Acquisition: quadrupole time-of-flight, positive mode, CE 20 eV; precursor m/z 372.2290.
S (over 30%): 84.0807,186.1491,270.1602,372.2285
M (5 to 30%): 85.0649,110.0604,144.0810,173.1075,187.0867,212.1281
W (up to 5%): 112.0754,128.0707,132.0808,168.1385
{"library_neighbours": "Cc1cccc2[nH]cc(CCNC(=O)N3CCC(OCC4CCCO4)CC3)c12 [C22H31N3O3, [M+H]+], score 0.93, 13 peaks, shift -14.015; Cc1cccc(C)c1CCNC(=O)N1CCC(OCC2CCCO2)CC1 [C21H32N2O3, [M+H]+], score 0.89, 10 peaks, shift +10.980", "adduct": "[M+H]+", "formula": "C21H29N3O3", "fragments": "270.1602 C16H20N3O+, 186.1491 C10H20NO2+, 84.0807 C5H10N+", "diagnostic_ions": "84.0807 = tetrahydropyridinium (piperidine type)", "rdbe": "9", "groups": "urea, benzene ring, indole, piperidine", "smiles": "O=C(NCCc1c[nH]c2ccccc12)N1CCC(OCC2CCCO2)CC1"}
